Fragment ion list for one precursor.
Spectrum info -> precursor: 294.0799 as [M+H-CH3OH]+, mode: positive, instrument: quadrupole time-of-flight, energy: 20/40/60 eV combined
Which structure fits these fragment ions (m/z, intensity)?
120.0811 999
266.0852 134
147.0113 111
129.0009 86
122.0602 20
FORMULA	C15H19NO5S
NAME	methyl 2-[1-(1,1-dioxo-1lambda6-thiolan-3-yl)-N-methylformamido]-2-phenylacetate
SMILES	COC(=O)C(c1ccccc1)N(C)C(=O)C1CCS(=O)(=O)C1
